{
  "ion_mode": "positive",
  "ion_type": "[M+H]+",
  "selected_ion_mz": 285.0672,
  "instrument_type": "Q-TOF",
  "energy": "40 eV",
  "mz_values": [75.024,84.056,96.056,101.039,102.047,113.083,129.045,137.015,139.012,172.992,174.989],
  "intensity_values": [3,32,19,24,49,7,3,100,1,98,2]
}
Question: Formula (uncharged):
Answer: C12H14Cl2N4
Question: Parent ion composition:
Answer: C12H15Cl2N4+
Question: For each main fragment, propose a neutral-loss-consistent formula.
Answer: 172.992 C8H7Cl2+, 137.015 C8H6Cl+, 102.047 C8H6+, 101.039 C8H5+, 84.056 C3H6N3+
Question: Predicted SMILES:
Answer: CC(NCc1ncnn1C)c1ccc(Cl)cc1Cl
